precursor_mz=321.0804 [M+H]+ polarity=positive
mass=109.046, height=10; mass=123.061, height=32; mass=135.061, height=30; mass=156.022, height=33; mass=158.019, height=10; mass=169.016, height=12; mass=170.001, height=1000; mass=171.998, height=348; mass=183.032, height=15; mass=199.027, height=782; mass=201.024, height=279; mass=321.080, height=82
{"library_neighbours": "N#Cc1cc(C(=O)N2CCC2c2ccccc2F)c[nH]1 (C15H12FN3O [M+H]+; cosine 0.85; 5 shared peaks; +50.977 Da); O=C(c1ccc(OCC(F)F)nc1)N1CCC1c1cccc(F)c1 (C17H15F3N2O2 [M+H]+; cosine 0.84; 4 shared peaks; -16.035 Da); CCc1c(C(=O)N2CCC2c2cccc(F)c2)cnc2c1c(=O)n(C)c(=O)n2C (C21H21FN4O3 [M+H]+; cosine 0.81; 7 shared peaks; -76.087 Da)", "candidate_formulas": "C7H16ClF2N6O2P (+0.7 ppm), C16H14ClFN2O2 (+1.1 ppm), C14H10F6N2 (-5.3 ppm), C8H19Cl2FN6S (-6.8 ppm); 75 CHNOPSFCl formulas within 10 ppm", "formula": "C16H14ClFN2O2", "precursor_ion": "C16H15ClFN2O2+", "rdbe": "10", "smiles": "COc1ncc(C(=O)N2CCC2c2cccc(F)c2)cc1Cl", "instrument": "Bruker timsTOF Pro 2", "collision_energy": "20 eV", "ccs": "173.3"}
